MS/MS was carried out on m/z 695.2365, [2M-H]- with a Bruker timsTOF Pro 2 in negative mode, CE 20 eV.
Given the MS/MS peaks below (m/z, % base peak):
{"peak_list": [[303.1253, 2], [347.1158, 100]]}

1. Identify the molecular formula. C19H16N4O3
2. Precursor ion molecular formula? C38H31N8O6-
3. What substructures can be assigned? carboxylic acid, amide, benzene ring
4. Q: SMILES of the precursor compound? O=C(O)C1Cc2ccccc2CN1C(=O)c1ccc(-n2ccnn2)cc1
